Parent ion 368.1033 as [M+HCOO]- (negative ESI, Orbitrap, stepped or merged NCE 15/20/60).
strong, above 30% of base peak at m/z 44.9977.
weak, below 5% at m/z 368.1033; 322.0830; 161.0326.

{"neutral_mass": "323.1052", "formula": "C13H17N5O3S", "smiles": "Cn1nnnc1-c1cccc(S(=O)(=O)N2CCC(CO)C2)c1"}
